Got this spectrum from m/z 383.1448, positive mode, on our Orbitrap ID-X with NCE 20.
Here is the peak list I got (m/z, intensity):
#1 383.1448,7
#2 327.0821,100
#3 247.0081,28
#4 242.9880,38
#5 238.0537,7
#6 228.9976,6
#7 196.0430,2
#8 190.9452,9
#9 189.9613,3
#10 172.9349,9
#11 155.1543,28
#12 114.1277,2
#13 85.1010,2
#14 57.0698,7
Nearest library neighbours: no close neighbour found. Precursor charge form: [M+H]+. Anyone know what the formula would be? C17H27BrN4O. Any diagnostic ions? 57.0698 = butyl cation. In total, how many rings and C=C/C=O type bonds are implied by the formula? 6. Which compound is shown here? 4-bromo-1-tert-butyl-N-(2-cyanoethyl)-N-(2-ethylbutyl)-1H-pyrazole-3-carboxamide. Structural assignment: CCC(CC)CN(CCC#N)C(=O)c1nn(C(C)(C)C)cc1Br.
